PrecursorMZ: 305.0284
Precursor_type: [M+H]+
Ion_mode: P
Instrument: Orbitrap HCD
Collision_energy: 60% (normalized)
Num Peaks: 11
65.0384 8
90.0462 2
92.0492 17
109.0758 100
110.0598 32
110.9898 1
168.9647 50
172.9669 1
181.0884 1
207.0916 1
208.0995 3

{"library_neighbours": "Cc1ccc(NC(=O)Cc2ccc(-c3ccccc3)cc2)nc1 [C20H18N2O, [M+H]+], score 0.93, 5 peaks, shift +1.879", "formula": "C14H13BrN2O", "smiles": "c1cc(C)nc(NC(=O)Cc2ccc(Br)cc2)c1", "name": "2-(4-bromophenyl)-N-(6-methylpyridin-2-yl)acetamide"}
